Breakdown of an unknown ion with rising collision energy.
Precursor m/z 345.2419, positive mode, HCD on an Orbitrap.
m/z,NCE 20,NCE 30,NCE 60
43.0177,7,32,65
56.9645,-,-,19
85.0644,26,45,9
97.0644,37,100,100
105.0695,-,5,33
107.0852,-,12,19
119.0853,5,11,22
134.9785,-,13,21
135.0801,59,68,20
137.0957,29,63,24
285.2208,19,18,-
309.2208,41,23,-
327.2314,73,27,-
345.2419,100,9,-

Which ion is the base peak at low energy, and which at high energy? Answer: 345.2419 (C22H33O3+) and 97.0644 (C6H9O+), respectively.
1. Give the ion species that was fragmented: [M+H]+
2. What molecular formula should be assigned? C22H32O3
3. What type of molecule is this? Pregnane steroids
4. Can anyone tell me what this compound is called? medrysone
5. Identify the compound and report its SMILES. CC(=O)C1CCC2C3CC(C)C4=CC(=O)CCC4(C)C3C(O)CC12C
